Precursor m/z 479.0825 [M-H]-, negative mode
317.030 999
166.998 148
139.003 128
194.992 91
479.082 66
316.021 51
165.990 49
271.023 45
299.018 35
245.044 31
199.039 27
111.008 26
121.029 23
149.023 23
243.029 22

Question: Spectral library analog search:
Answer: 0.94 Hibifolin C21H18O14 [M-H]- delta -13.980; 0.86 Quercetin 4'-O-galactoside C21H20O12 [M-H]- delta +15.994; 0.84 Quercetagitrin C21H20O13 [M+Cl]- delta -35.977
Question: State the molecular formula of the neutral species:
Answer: C21H20O13
Question: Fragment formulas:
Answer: 317.030 C15H9O8-; 316.021 C15H8O8-; 299.018 C15H7O7-; 271.023 C14H7O6-
Question: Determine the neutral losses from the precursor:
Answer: C6H10O5 (an anhydrohexose) to 317.030, C6H12O6 (a hexose) to 299.018
Question: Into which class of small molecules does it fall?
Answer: Phenylpropanoids and polyketides / Flavonoids
Question: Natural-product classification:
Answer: Shikimates and Phenylpropanoids / Flavonoids
Question: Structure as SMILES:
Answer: O=c1c(O)c(-c2ccc(O)c(O)c2)oc2c(OC3OC(CO)C(O)C(O)C3O)c(O)cc(O)c12
Question: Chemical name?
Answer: Gossypin
Question: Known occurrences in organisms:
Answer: Phedimus kamtschaticus
Question: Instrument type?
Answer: Orbitrap ID-X
Question: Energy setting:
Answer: NCE 20/30/60 merged
